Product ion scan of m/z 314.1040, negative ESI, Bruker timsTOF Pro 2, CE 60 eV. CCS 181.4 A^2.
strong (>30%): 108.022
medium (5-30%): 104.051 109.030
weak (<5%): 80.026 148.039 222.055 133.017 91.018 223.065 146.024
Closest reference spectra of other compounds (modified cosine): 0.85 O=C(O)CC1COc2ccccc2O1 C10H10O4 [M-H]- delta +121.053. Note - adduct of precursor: [M-H]-. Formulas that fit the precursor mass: C9H19ClFN5O4 (+1.0 ppm), C17H17NO5 (+1.9 ppm), C9H21N3O7S (+4.0 ppm); 45 CHNOPSFCl formulas within 10 ppm. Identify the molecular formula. C17H17NO5. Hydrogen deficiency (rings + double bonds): 10. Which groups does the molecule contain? ester, amide, phenol, methoxy, benzene ring. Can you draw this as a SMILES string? COC(=O)c1ccc(CNC(=O)c2cccc(OC)c2O)cc1.
